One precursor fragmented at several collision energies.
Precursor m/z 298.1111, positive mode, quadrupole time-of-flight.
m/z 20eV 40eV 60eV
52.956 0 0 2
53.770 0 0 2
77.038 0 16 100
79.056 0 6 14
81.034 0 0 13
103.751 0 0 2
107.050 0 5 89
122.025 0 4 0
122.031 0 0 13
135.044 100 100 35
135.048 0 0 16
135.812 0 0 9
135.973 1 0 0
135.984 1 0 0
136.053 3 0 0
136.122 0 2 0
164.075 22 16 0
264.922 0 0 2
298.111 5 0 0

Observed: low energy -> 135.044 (C8H7O2+) base peak; high energy -> 77.038 (C6H5+) base peak.
Which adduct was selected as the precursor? [M+H]+. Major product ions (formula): 164.075 C6H14NO2S+, 135.048 C5H11O2S+, 135.044 C8H7O2+, 107.050 C7H7O+, 81.034 C5H5O+, 79.056 C6H7+, 77.038 C6H5+. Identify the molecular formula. C14H19NO4S. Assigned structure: c1(O)ccc(C)cc1C(=O)N1CCC(C)S(=O)(=O)CC1.
